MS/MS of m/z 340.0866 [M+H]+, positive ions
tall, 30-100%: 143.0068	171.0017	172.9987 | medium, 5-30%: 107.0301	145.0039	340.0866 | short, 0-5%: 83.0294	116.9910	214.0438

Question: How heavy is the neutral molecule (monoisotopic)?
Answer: 339.0786
Question: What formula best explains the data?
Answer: C15H15ClFN3O3
Question: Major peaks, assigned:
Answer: 171.0017 C8H5ClFO+, 143.0068 C7H5ClF+, 107.0301 C7H4F+
Question: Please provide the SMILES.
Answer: Cc1nnc(C2CN(C(=O)c3cc(C)c(F)cc3Cl)CCO2)o1
Question: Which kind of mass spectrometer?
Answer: Bruker timsTOF Pro 2
Question: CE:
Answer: 20/40/60 eV combined
Question: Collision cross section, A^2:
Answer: 170.6
